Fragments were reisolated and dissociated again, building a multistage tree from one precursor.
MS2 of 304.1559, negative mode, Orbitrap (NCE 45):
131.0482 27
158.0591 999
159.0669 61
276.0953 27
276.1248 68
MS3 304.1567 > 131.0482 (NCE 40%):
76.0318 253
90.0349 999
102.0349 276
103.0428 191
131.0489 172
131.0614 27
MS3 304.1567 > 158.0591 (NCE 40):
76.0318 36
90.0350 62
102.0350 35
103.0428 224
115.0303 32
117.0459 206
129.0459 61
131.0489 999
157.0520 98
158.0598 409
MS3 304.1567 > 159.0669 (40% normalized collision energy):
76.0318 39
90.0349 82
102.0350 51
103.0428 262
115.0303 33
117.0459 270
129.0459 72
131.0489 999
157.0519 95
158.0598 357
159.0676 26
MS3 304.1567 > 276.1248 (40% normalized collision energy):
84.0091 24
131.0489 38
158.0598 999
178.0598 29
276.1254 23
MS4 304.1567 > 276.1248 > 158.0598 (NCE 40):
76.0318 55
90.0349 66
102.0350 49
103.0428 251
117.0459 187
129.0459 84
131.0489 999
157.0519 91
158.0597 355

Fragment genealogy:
C18H18N5- -(C10H12N)-> C8H6N4-
C18H18N5- -(C10H11N)-> C8H7N4-
C18H18N5- -(C2H4)-> C16H14N5- -(C8H8N)-> C8H6N4-
Name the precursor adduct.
[M-H]-
Give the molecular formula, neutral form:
C18H19N5
SMILES:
c1cc(C2CCC2)ncc1CNc1cccc(-c2ncn[nH]2)c1
